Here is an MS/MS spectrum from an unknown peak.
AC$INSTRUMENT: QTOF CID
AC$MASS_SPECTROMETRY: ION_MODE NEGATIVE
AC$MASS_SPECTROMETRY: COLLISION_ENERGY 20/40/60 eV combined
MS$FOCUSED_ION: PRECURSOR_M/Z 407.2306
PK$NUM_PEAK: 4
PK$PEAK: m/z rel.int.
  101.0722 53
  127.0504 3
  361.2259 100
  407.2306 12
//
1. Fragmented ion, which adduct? [M+HCOO]-
2. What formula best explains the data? C19H30N4O3
3. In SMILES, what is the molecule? CCNC(=O)CNC(=O)NC(CC)C1CN(Cc2ccccc2)CCO1
